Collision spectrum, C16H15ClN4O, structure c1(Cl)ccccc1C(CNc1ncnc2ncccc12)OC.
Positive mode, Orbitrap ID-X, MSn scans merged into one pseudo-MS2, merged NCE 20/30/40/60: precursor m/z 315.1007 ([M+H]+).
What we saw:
<mz>102.0463 118.0525 125.0150 129.0446 137.0151 164.0495 166.0651 171.0664 192.0682 193.0760 203.0604 219.0792 220.0870 221.0949 247.0978 256.0637 266.0480 283.0748 315.1003</mz>
<intensity>11 3 6 4 8 3 16 4 10 9 5 18 100 7 7 66 4 93 14</intensity>
<ann>"C8H6+" "" "C7H6Cl+" "" "C8H6Cl+" "" "" "C9H7N4+" "" "" "" "" "" "" "C15H11N4+" "" "C15H9ClN3+" "C15H12ClN4+" "C16H16ClN4O+"</ann>
